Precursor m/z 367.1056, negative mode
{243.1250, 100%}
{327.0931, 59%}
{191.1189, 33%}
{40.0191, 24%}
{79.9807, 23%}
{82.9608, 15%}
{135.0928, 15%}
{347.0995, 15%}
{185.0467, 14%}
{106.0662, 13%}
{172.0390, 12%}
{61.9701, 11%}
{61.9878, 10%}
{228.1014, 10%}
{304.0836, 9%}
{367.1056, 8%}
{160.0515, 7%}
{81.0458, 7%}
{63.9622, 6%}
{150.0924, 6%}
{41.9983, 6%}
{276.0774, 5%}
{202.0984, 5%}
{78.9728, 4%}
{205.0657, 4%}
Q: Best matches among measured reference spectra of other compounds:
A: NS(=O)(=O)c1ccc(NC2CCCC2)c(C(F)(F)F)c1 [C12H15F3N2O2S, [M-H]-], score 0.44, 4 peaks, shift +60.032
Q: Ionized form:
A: [M-H]-
Q: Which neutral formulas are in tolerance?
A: C13H19F3N4O3S (-0.3 ppm), C18H22ClFN2OS (+0.9 ppm), C14H23F2N2O3PS (-1.7 ppm), C11H24F3N2O4PS (-4.8 ppm), C12H17N8O4P (+5.0 ppm); 57 CHNOPSFCl formulas within 5 ppm
Q: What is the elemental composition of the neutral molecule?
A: C13H19F3N4O3S
Q: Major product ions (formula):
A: 327.0931 C13H16FN4O3S-, 191.1189 C11H15N2O-, 40.0191 C2H2N-
Q: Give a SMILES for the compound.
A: Cc1nn(CC(F)(F)F)cc1C(=O)N1CCCC(CS(N)(=O)=O)C1
Q: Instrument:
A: Orbitrap ID-X, MSn scans merged into one pseudo-MS2
Q: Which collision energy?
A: stepped or merged NCE 20/30/40/60
